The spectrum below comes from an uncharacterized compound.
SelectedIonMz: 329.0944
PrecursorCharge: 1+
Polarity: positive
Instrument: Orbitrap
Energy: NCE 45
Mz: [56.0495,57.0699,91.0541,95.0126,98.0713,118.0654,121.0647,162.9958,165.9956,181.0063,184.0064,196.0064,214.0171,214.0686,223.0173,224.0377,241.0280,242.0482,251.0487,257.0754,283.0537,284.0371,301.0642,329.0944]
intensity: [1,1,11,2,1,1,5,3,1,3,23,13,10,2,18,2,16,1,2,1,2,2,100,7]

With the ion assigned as [M+H]+, the free molecule has mass 329.0944 - 1.0073 = 328.0871.
Neutral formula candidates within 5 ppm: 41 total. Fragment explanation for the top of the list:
C15H18F2N2S2 -2.5 ppm, 79%
C17H16N2O3S -3.2 ppm, 87%
C7H12ClF3N10 -4.8 ppm, 83%
Peak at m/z 162.9958: consistent with C7H3N2OS+ from C17H16N2O3S, impossible for C7H12ClF3N10.
The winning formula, C17H16N2O3S, shows a -3.2 ppm deviation and RDBE 11.
How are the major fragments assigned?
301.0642 C15H13N2O3S+, loss of ethylene (C2H4)
223.0173 C9H7N2O3S+, loss of C8H10
91.0541 C7H7+, loss of C10H10N2O3S; benzyl/tropylium
Spectrum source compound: CCOC(=O)c1sc2nc(Cc3ccccc3)[nH]c(=O)c2c1C, C17H16N2O3S.
